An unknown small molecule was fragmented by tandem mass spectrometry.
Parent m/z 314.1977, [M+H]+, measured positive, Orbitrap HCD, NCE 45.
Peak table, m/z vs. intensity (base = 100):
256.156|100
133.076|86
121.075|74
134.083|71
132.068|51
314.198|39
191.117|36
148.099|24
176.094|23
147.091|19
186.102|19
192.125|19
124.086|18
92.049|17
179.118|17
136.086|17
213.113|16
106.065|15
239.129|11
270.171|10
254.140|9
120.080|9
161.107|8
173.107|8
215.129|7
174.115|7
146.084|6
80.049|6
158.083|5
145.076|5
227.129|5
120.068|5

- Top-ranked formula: C17H23N5O
- Elucidated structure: Cc1cnc(NCc2ccnc(N3CCOC(C)C3)c2)nc1C
